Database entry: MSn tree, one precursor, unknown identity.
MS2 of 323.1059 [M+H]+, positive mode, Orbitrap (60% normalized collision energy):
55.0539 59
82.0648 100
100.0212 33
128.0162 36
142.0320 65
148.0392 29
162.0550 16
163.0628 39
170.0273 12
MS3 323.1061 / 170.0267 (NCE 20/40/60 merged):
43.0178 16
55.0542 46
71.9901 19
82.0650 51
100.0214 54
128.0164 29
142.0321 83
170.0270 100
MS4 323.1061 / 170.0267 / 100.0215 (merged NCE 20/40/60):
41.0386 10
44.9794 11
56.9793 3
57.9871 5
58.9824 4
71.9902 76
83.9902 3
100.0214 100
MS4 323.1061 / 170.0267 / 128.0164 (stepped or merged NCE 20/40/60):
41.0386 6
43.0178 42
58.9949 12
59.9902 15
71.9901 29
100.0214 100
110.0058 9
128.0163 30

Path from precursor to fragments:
C15H19N2O4S+, minus C8H11NO2 gives C7H8NO2S+, minus C3H2O2 gives C4H6NS+
C15H19N2O4S+, minus C8H11NO2 gives C7H8NO2S+, minus C2H2O gives C5H6NOS+
- Chemical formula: C15H18N2O4S
- Output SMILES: COc1ccc(NC(=O)CSc2nc(C)c(C)o2)cc1OC
